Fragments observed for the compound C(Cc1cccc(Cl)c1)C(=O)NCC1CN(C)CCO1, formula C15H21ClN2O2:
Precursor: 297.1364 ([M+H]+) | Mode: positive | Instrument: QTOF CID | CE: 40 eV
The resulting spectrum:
86.097:11[C5H12N+] 88.076:18[C4H10NO+] 102.092:7[C5H12NO+] 103.055:30[C8H7+] 114.092:100[C6H12NO+] 125.016:16[C7H6Cl+] 131.118:26[C6H15N2O+] 139.031:81[C8H8Cl+]
